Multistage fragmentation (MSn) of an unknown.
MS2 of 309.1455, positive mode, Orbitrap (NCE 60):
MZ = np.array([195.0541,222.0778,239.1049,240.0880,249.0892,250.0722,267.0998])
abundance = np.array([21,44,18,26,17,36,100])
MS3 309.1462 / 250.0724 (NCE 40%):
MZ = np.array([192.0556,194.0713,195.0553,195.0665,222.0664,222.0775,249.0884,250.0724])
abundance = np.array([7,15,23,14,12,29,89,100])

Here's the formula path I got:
C16H17N6O+, minus C3H9N gives C13H8N5O+
Ionization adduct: [M+H]+
Composition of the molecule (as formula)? C16H16N6O
Structure, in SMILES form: CC(C)n1nc(-c2cc3cc(O)ccc3[nH]2)c2c(N)ncnc21
